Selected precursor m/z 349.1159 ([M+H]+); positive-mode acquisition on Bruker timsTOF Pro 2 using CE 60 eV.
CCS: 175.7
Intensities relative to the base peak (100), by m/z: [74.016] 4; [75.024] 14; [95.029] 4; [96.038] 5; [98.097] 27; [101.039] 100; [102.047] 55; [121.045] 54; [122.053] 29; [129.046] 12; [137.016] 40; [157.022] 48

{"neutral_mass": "348.1075", "precursor_ion": "C15H23ClFN2O2S+", "fragments": "122.053 C8H7F+; 121.045 C8H6F+; 102.047 C8H6+; 101.039 C8H5+; 98.097 C6H12N+", "formula": "C15H22ClFN2O2S", "rdbe": "5", "groups": "tertiary amine; sulfonamide; benzene ring; piperidine; aryl fluoride; aryl chloride", "smiles": "CC(c1ccc(F)c(Cl)c1)N1CCC(CNS(C)(=O)=O)CC1"}
